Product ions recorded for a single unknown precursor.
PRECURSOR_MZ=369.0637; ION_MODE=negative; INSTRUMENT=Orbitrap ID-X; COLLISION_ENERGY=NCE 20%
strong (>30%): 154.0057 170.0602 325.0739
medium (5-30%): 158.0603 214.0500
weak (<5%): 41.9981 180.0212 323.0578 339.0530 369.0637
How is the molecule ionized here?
[M-H]-
Molecular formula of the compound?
C19H15ClN2O4
Compound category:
Benzenoids > Benzene and substituted derivatives > Benzoic acids and derivatives
Structure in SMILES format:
O=C(NC(Cc1cc(=O)[nH]c2ccccc12)C(=O)O)c1ccc(Cl)cc1
Identify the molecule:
rebamipide
